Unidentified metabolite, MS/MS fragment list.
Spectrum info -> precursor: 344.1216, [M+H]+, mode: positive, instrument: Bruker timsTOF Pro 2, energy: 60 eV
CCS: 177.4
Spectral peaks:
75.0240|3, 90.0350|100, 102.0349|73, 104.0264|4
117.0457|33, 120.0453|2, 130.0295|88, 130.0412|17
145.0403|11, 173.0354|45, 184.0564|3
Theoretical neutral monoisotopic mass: 343.1132. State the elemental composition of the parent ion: C18H16F2N3O2+. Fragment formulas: 173.0354 C9H5N2O2+. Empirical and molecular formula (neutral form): C18H15F2N3O2. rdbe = 12. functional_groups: amide; benzene ring; aryl fluoride. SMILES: CC(C)c1noc(-c2ccccc2C(=O)Nc2ccc(F)cc2F)n1.
